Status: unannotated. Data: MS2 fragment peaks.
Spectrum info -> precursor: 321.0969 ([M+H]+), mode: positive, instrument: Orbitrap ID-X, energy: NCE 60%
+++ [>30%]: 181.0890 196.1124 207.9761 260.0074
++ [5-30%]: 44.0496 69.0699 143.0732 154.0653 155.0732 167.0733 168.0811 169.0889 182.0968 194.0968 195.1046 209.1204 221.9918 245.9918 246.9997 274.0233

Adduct [M+H]+ -> M = 321.0969 - 1.0073 = 320.0896 Da
Allowing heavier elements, C16H21BrN2 fits at +2.5 ppm (RDBE 7).
Assigned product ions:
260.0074 C13H11BrN+, loss of C3H11N
207.9761 C9H7BrN+, loss of C7H15N
196.1124 C14H14N+, loss of C2H8BrN
181.0890 C13H11N+, loss of C3H11BrN
44.0496 C2H6N+, loss of C14H16BrN
Solution: desformylflustrabromine (C16H21BrN2), SMILES C=CC(C)(C)c1[nH]c2cc(Br)ccc2c1CCNC.
